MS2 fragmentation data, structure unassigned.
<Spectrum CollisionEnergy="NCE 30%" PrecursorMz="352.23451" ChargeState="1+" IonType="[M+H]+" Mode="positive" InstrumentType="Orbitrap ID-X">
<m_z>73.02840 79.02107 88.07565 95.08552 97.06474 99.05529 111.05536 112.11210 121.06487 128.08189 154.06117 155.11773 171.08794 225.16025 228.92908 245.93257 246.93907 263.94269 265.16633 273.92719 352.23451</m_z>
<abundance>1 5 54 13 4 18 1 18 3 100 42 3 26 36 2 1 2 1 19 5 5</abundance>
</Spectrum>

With [M+H]+ as the ion type, we get M = 352.23451 - 1.0073 = 351.2272.
5 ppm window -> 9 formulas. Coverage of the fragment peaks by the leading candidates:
C17H29N5O3 +0.6 ppm, 95%
C14H30FN5O4 -2.7 ppm, 59%
C12H30ClN9O +3.0 ppm, 76%
C11H30N9O2P +3.5 ppm, 83%
C15H34N3O4P -4.2 ppm, 65%
Going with C17H29N5O3 here - most fragments fit it, +0.6 ppm off, RDBE 6.
Fragment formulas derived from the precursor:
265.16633 C13H21N4O2+, loss of morpholine (C4H9NO)
225.16025 C12H21N2O2+, loss of C5H9N3O
171.08794 C6H11N4O2+, loss of C11H19NO
154.06117 C6H8N3O2+, loss of C11H22N2O
128.08189 C5H10N3O+, loss of C12H20N2O2
112.11210 C7H14N+, loss of C10H16N4O3
99.05529 C4H7N2O+, loss of C13H23N3O2
95.08552 C7H11+, loss of C10H19N5O3
88.07565 C4H10NO+, loss of C13H20N4O2
Annotation: O=C(NCCc1nc(C)no1)NCC1(N2CCOCC2)CCCCC1, C17H29N5O3
